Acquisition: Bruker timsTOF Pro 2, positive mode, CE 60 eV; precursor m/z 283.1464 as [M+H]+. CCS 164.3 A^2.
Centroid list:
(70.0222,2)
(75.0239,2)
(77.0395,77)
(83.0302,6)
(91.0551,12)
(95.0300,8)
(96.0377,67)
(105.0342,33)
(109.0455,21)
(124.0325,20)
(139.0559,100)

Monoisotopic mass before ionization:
282.1380
Precursor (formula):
C14H20FN2O3+
What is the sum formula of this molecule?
C14H19FN2O3
rdbe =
6
Groups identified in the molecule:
amide; methoxy; tertiary amine; benzene ring; morpholine; aryl fluoride
Identify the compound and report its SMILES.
COc1ccc(CN2CCOC(C)C2C(N)=O)cc1F
